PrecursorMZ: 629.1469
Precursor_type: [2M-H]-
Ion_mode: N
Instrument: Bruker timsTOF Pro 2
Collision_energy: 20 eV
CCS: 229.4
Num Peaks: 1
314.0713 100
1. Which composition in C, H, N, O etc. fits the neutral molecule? C13H17NO6S
2. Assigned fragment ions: 314.0713 C13H16NO6S-
